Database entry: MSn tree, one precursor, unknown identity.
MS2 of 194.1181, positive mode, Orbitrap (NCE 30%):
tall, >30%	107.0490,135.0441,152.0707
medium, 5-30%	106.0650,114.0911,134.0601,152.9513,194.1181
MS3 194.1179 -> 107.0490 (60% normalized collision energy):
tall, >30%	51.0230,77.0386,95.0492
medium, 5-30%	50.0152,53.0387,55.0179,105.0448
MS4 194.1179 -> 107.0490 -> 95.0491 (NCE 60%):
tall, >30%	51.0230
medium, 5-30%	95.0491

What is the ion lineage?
C11H16NO2+ -(C4H9NO)-> C7H7O+ -(C)-> C6H7O+
Adduct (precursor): [M+H-H2O]+. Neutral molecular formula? C11H17NO3. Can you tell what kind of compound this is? Phenols / Benzenediols. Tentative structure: CC(C)NCC(O)c1ccc(O)c(O)c1. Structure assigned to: Isoproterenol.
